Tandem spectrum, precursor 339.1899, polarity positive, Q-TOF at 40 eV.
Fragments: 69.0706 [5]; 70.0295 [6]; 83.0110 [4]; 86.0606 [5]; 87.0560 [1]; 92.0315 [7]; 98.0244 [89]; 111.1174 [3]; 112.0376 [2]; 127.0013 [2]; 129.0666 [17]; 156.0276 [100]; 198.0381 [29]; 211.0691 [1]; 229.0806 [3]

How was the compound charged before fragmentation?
[M+H]+
Give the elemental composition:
C15H25F3N2O3
Structure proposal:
C1CCCCCC(N(C)C(=O)CCNC(=O)OCC(F)(F)F)C1
